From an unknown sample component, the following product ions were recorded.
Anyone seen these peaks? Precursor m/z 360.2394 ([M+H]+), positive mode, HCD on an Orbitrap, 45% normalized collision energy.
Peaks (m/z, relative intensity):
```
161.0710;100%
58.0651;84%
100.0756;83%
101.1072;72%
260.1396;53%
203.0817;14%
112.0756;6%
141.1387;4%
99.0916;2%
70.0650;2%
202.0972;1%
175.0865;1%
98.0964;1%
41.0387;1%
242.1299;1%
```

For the [M+H]+ case the neutral comes to 360.2394 - 1.0073 = 359.2321 Da.
Note: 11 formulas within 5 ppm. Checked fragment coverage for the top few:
C19H29N5O2 0.0 ppm, 100%
C10H31FN9O2P -0.3 ppm, 75%
C14H30ClN9 +2.4 ppm, 79%
The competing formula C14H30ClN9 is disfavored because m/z 100.0756, explained by C19H29N5O2 as C5H10NO+, is not a subformula ion of it.
Since C19H29N5O2 explains more fragment intensity than any rival, it was chosen (0.0 ppm, RDBE 8).
Given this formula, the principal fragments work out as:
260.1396 C14H18N3O2+, loss of C5H12N2
203.0817 C11H11N2O2+, loss of C8H19N3
161.0710 C9H9N2O+, loss of C10H21N3O
112.0756 C6H10NO+, loss of C13H20N4O
101.1072 C5H13N2+, loss of C14H17N3O2
100.0756 C5H10NO+, loss of C14H20N4O
58.0651 C3H8N+, loss of C16H22N4O2
Product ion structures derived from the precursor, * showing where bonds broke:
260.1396 *C(C)CNC(=O)CCc1c(C)[nH]c(=O)c(C#N)c1C
203.0817 *C(=O)CCc1c(C)[nH]c(=O)c(C#N)c1C
161.0710 *Cc1c(C)[nH]c(=O)c(C#N)c1C
112.0756 *CCC(=O)NCC(*)C
Note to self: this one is Cc1[nH]c(=O)c(C#N)c(C)c1CCC(=O)NCC(C)N1CCN(C)CC1, C19H29N5O2.
